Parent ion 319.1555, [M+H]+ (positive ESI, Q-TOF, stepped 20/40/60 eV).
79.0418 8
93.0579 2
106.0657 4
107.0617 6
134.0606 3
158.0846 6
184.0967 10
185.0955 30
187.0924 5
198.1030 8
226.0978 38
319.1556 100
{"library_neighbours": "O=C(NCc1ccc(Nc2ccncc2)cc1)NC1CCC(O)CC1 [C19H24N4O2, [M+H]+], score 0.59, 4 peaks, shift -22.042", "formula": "C19H18N4O", "smiles": "O=C(CCc1cccnc1)Nc1ccc(Nc2ccncc2)cc1"}
